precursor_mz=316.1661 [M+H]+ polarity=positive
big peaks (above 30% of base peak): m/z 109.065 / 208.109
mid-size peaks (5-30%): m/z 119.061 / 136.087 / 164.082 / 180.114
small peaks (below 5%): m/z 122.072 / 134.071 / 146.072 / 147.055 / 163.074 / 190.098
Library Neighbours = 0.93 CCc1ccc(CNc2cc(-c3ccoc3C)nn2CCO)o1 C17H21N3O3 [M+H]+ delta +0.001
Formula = C17H21N3O3
Precursor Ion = C17H22N3O3+
Smiles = Cc1cc(CNc2cc(-c3ccoc3C)nn2CCO)c(C)o1
Name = 2-(5-{[(2,5-dimethylfuran-3-yl)methyl]amino}-3-(2-methylfuran-3-yl)-1H-pyrazol-1-yl)ethan-1-ol
Instrument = Bruker timsTOF Pro 2
Collision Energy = 40 eV
Ccs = 181.4
